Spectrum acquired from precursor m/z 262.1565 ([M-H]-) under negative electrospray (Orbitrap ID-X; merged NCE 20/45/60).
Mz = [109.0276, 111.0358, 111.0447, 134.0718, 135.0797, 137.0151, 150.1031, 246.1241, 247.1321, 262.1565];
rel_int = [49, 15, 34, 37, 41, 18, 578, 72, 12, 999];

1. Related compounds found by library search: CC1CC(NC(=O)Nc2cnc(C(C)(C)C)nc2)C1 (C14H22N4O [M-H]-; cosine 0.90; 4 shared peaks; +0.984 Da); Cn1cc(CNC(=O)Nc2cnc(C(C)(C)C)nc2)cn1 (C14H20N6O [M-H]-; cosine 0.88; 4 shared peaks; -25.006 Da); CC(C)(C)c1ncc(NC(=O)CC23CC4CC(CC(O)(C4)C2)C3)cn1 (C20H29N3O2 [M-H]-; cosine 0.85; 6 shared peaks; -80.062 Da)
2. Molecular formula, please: C14H21N3O2
3. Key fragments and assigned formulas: 246.1241 C13H16N3O2-; 150.1031 C8H12N3-; 135.0797 C7H9N3-; 134.0718 C7H8N3-; 111.0447 C6H7O2-
4. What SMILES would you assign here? CC(C)(C)c1ncc(NC(=O)C2CCOCC2)cn1
